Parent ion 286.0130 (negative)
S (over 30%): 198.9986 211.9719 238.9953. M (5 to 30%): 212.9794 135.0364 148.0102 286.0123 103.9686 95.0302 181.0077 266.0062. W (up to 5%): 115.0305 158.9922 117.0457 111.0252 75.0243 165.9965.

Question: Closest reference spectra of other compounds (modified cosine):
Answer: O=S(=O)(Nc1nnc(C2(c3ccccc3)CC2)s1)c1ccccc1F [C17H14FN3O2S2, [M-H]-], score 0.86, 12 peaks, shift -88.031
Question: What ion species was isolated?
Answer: [M-H]-
Question: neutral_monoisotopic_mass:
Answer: 287.0198
Question: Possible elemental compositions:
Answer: C10H10FN3O2S2 (+1.5 ppm), C7H11F2N3O3S2 (-2.5 ppm), C9H12ClF2NO3S (+2.9 ppm), C10H5N7O2S (-7.9 ppm), C11H11Cl2N3O2 (-8.9 ppm); 50 CHNOPSFCl formulas within 10 ppm
Question: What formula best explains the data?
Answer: C10H10FN3O2S2
Question: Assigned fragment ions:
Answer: 266.0062 C10H8N3O2S2-, 238.9953 C9H7N2O2S2-, 158.9922 C6H4FO2S-, 95.0302 C6H4F-
Question: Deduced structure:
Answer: CCc1nnc(NS(=O)(=O)c2ccccc2F)s1
Question: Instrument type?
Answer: Bruker timsTOF Pro 2
Question: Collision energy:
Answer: 20/40/60 eV combined
Question: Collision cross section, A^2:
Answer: 158.9
